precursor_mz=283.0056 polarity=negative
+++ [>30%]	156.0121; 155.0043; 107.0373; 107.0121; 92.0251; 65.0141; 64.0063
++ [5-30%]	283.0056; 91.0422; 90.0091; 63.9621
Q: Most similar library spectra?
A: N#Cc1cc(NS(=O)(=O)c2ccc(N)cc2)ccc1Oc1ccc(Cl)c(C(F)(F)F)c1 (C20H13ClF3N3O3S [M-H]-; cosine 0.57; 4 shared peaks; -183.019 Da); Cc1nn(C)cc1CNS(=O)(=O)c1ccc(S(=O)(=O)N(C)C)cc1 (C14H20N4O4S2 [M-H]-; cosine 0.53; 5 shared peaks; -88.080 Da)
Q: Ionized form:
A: [M-H]-
Q: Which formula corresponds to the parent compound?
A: C10H9ClN4O2S
Q: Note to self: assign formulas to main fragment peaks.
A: 156.0121 C6H6NO2S-; 92.0251 C4H2N3-; 91.0422 C6H5N-; 90.0091 C4N3-; 63.9621 O2S-
Q: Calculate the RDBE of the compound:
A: 8
Q: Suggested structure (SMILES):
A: Nc1ccc(S(=O)(=O)Nc2cncc(Cl)n2)cc1
Q: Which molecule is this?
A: Sulfaclozine
Q: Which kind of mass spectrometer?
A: Orbitrap ID-X
Q: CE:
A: NCE 45
